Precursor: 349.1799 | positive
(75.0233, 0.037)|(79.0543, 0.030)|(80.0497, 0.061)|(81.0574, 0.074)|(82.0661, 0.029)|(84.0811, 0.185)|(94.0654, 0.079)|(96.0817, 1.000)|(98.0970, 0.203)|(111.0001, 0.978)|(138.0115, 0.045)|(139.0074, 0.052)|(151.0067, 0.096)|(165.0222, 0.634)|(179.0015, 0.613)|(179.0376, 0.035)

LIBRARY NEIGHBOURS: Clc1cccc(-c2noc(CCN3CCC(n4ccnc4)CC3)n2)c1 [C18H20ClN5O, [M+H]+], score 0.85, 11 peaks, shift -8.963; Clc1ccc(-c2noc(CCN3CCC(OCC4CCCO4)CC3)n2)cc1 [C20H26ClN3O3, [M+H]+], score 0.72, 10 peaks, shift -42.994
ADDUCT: [M+H]+
FORMULA: C18H25ClN4O
PRECURSOR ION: C18H26ClN4O+
FRAGMENTS: 165.0222 C8H6ClN2+, 111.0001 C6H4Cl+, 96.0817 C6H10N+
DIAGNOSTIC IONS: 84.0811 = tetrahydropyridinium (piperidine type)
RDBE: 8
SMILES: n1oc(CCN2CCCC(NC(C)C)C2)nc1-c1cccc(Cl)c1
NAME: 1-{2-[3-(3-chlorophenyl)-1,2,4-oxadiazol-5-yl]ethyl}-N-(propan-2-yl)piperidin-3-amine
INSTRUMENT: Bruker timsTOF Pro 2
COLLISION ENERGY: 60 eV
CCS: 179.3
